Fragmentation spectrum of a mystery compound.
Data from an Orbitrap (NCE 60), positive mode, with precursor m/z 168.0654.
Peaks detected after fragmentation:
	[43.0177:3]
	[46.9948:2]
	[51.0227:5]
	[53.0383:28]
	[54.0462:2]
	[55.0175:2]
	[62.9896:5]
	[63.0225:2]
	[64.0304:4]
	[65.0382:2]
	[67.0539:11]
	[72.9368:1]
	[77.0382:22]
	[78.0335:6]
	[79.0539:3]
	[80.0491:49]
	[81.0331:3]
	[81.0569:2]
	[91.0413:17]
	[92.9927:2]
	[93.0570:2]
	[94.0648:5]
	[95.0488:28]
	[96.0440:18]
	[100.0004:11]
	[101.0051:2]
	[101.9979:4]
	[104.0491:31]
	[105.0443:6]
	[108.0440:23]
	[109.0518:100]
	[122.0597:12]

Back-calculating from [M+H]+, 168.0654 - 1.0073 yields a neutral mass of 167.0581 Da.
2 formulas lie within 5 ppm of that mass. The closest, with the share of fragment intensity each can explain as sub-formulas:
C6H11F2NS +0.6 ppm, 11%
C8H9NO3 -0.7 ppm, 92%
Under C8H9NO3, m/z 109.0518 reads as C6H7NO+; under C6H11F2NS it has no valid formula.
C8H9NO3 is favoured by the fragmentation data (-0.7 ppm; RDBE 5).
Annotated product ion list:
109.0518 C6H7NO+, loss of C2H3O2
108.0440 C6H6NO+, loss of acetic acid (C2H4O2)
104.0491 C7H6N+, loss of CH4O3
96.0440 C5H6NO+, loss of C3H4O2
80.0491 C5H6N+, loss of C3H4O3
These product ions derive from O=C(O)CCc1ccc(=O)[nH]c1, molecular formula C8H9NO3.
